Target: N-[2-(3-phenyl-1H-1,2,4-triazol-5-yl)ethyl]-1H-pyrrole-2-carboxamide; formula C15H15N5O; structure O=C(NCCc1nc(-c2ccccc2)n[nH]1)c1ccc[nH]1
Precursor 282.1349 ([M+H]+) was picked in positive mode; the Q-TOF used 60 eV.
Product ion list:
65.039 3
66.034 8
69.045 5
77.039 33
91.055 8
92.051 23
94.030 56
103.043 2
104.050 92
115.055 4
119.061 38
143.074 9
159.080 5
160.088 25
172.088 100
